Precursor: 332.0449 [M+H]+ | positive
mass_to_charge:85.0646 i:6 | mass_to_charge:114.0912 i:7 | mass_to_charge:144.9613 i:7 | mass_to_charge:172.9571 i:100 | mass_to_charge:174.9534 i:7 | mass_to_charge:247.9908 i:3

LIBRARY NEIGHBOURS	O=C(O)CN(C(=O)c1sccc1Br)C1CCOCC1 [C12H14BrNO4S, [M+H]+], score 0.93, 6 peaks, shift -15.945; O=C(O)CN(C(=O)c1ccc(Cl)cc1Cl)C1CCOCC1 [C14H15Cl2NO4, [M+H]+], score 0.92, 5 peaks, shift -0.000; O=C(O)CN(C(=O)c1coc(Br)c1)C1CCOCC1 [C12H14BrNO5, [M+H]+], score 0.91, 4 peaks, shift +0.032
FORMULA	C14H15Cl2NO4
PRECURSOR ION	C14H16Cl2NO4+
FRAGMENTS	172.9571 C7H3Cl2O+; 144.9613 C6H3Cl2+; 114.0912 C6H12NO+; 85.0646 C5H9O+
SMILES	O=C(O)CN(C(=O)c1cccc(Cl)c1Cl)C1CCOCC1
NAME	2-[1-(2,3-dichlorophenyl)-N-(oxan-4-yl)formamido]acetic acid
INSTRUMENT	Bruker timsTOF Pro 2
COLLISION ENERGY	20 eV
CCS	166.8
